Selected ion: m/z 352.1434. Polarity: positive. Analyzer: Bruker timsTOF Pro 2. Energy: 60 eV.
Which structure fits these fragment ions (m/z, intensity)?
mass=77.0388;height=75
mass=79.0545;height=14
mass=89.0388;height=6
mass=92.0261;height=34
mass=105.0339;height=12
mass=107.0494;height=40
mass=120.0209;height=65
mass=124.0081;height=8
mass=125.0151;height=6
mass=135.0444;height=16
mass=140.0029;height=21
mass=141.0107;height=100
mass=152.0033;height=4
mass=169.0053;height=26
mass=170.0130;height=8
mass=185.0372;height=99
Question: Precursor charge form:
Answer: [M+H]+
Question: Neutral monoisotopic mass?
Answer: 351.1350
Question: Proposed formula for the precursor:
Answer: C17H23ClN3O3+
Question: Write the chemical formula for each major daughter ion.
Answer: 185.0372 C9H10ClO2+; 169.0053 C8H6ClO2+; 141.0107 C7H6ClO+; 135.0444 C8H7O2+; 124.0081 C7H5Cl+; 107.0494 C7H7O+; 105.0339 C7H5O+; 77.0388 C6H5+
Question: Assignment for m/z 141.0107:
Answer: C7H6ClO+
Question: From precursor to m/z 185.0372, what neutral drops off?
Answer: C8H13N3O
Question: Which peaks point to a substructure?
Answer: 125.0151 = chlorobenzyl, 107.0494 = hydroxybenzyl, 77.0388 = phenyl
Question: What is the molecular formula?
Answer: C17H22ClN3O3
Question: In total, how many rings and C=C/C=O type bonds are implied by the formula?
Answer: 8
Question: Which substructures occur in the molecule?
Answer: methoxy, benzene ring, aryl chloride
Question: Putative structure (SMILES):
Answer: COc1cc(CNc2nnc(CC3CCCC3)o2)cc(Cl)c1OC
Question: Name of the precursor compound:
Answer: N-[(3-chloro-4,5-dimethoxyphenyl)methyl]-5-(cyclopentylmethyl)-1,3,4-oxadiazol-2-amine
